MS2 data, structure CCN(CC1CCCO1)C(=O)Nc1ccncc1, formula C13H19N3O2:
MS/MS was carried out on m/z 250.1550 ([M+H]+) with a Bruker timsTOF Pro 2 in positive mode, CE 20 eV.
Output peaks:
| 85.0652 | 33 |,
| 121.0405 | 756 |,
| 128.1079 | 224 |,
| 130.1236 | 999 |,
| 156.1027 | 620 |,
| 250.1554 | 687 |
